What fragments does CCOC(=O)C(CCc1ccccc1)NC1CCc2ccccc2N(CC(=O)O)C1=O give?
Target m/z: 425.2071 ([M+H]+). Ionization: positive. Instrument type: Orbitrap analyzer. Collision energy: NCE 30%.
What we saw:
- 117.0698 : 6%
- 118.0651 : 3%
- 164.0707 : 6%
- 190.0864 : 78%
- 235.1080 : 5%
- 351.1702 : 100%
- 425.2068 : 4%
